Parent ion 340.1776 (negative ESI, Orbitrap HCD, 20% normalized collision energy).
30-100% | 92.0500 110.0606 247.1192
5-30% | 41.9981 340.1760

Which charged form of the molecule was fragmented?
[M-H]-
Neutral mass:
341.1852
Formula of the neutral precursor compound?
C18H23N5O2
Annotated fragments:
247.1192 C12H15N4O2-; 110.0606 C6H8NO-; 92.0500 C6H6N-; 41.9981 CNO-
The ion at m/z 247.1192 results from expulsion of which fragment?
C6H7N
Groups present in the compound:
amide, urea, benzene ring, piperidine, pyrazole
Top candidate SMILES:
CN(C(=O)C1CCCN(C(=O)Nc2ccccc2)C1)c1cnn(C)c1
